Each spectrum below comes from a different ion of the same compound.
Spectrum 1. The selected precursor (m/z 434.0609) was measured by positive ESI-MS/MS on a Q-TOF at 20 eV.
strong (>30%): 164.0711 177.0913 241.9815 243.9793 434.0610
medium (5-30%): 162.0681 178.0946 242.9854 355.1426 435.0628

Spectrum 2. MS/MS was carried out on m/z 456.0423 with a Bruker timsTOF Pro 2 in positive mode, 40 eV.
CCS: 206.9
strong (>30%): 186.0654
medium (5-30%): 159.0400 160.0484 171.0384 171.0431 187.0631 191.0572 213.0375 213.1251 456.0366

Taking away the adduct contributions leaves 433.0536 from 434.0609 as [M+H]+; 433.0531 from 456.0423 as [M+Na]+.
1. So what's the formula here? C20H20BrNO5
2. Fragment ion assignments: from the [M+H]+ precursor, 355.1426 C20H21NO5+, 241.9815 C9H9BrNO2+, 177.0913 C11H13O2+, 164.0711 C9H10NO2+, 162.0681 C10H10O2+
3. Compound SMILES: C=CCc1ccc(OCC(=O)Nc2cc3c(cc2Br)OCCO3)c(OC)c1
